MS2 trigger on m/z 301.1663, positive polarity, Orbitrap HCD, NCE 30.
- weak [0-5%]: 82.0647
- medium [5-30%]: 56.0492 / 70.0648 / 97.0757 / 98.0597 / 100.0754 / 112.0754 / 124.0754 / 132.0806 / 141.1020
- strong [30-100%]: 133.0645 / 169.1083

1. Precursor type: [M+H]+
2. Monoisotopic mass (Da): 300.1586
3. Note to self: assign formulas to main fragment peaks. 169.1083 C7H13N4O+; 133.0645 C9H9O+; 100.0754 C5H10NO+; 98.0597 C5H8NO+; 82.0647 C5H8N+; 70.0648 C4H8N+; 56.0492 C3H6N+
4. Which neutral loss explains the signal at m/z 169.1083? C9H8O
5. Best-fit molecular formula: C16H20N4O2
6. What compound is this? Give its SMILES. OC1c2ccccc2CC1n1cc(CN2CCOCC2)nn1
